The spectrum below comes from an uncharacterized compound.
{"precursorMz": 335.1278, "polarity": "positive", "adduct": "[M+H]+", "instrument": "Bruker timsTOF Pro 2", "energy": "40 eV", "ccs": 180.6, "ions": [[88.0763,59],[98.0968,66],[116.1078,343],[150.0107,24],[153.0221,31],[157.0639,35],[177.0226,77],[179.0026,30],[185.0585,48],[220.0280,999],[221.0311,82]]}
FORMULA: C16H19ClN4O2
GROUPS: urea, benzene ring, pyrazole, aryl chloride
SMILES: C(=O)(Nc1ccn(-c2ccccc2Cl)n1)N1CCCOCC1C
NAME: N-[1-(2-chlorophenyl)-1H-pyrazol-3-yl]-3-methyl-1,4-oxazepane-4-carboxamide
